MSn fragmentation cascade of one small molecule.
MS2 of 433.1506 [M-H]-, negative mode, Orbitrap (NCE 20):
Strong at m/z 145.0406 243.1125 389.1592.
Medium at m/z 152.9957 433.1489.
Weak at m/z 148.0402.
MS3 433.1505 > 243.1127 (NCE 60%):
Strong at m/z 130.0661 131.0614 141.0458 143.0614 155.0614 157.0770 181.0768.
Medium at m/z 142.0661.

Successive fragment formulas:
C23H21N4O5- -(C9H6N2O3)-> C14H15N2O2-
Anyone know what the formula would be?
C23H22N4O5
What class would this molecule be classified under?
Benzodiazines
What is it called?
Tryptoquivaline Q
Molecular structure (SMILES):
C(=O)(O)C(CC1(O)c2ccccc2N2C(=O)C(C)(C)NC21)n1cnc2ccccc2c1=O
